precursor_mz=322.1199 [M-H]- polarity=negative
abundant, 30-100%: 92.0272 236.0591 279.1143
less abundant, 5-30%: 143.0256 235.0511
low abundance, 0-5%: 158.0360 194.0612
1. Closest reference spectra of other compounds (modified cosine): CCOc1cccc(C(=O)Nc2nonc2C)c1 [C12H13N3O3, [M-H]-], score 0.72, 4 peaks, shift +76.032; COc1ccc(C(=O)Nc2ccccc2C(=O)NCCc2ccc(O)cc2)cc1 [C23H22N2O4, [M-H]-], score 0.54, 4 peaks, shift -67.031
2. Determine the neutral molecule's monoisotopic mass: 323.1270
3. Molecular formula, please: C18H17N3O3
4. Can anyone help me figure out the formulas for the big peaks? 158.0360 C8H4N3O-; 143.0256 C8H3N2O-
5. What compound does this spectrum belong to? N-[4-(1,3,4-oxadiazol-2-yl)phenyl]-3-propoxybenzamide
6. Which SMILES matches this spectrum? CCCOc1cccc(C(=O)Nc2ccc(-c3nnco3)cc2)c1
7. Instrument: Bruker timsTOF Pro 2
8. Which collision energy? 40 eV
9. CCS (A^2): 185.4
